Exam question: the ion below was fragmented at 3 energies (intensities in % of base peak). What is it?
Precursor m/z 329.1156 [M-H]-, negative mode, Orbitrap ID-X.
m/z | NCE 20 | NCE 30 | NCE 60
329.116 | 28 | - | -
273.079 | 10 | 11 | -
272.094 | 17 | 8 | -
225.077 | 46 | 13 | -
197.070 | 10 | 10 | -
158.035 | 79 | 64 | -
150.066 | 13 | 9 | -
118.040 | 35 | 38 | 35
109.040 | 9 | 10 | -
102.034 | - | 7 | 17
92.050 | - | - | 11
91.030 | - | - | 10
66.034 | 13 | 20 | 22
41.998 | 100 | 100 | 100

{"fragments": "225.077 C12H9N4O-; 158.035 C8H4N3O-; 150.066 C7H8N3O-; 118.040 C6H4N3-; 91.030 C5H3N2-; 66.034 C4H4N-; 41.998 CNO-", "formula": "C15H15FN6O2", "smiles": "Cc1noc(C2CC(F)CN2C(=O)Cn2nnc3ccccc32)n1"}
